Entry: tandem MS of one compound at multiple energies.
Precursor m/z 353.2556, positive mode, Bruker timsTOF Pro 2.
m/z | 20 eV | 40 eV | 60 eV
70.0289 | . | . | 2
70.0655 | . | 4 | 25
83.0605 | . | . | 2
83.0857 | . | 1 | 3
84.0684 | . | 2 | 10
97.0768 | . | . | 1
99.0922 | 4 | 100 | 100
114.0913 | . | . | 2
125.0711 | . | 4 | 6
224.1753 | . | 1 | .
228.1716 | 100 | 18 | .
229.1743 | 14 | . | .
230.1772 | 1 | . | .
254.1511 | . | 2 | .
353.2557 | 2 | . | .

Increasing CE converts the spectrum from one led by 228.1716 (C11H22N3O2+) to one led by 99.0922 (C5H11N2+).
Adduct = [M+H]+
Fragments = 228.1716 C11H22N3O2+; 99.0922 C5H11N2+; 70.0655 C4H8N+
Formula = C18H32N4O3
Smiles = CC1CN(C(=O)CN2CCN(C(=O)NC3CCCCC3)CC2)CCO1
